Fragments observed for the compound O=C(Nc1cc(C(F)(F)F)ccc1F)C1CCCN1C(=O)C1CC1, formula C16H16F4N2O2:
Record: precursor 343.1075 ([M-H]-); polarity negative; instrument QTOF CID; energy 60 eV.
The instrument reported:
98.004 , 60; 118.010 , 20 <C7HFN->; 138.015 , 3 <C7H2F2N->; 146.005 , 100; 166.011 , 96 <C8H2F2NO->; 175.024 , 4; 186.018 , 65 <C8H3F3NO->; 200.031 , 2
Ion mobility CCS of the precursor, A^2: 176.0
